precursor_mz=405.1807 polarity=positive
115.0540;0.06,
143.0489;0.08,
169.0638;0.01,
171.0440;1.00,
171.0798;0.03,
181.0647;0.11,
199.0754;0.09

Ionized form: [M+H]+. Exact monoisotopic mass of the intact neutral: 404.1736. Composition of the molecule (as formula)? C24H24N2O4. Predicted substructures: amide; lactam; methoxy; benzene ring. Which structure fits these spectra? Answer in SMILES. O=C1CCCN1c1ccc(NC(=O)c2c(OCC)ccc3ccccc23)cc1OC. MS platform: Orbitrap ID-X. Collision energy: NCE 60%.
